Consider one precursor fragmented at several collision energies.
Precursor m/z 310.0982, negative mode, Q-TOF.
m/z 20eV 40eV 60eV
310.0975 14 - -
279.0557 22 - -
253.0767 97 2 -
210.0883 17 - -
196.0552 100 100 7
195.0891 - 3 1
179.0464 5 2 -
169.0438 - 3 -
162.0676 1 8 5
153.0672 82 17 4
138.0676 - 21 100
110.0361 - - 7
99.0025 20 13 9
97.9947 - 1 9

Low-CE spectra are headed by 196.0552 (C8H10N3OS-); high-CE spectra are headed by 138.0676 (C6H8N3O-).
{"adduct": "[M-H]-", "fragments": "279.0557 C11H11N4O3S-; 253.0767 C10H13N4O2S-; 210.0883 C9H12N3O3-; 196.0552 C8H10N3OS-; 153.0672 C7H9N2O2-; 138.0676 C6H8N3O-; 99.0025 C3H3N2S-", "formula": "C12H17N5O3S", "name": "1-{2-[(methylcarbamoyl)amino]acetyl}-N-(1,3-thiazol-2-yl)pyrrolidine-2-carboxamide", "smiles": "CNC(=O)NCC(=O)N1CCCC1C(=O)Nc1nccs1"}
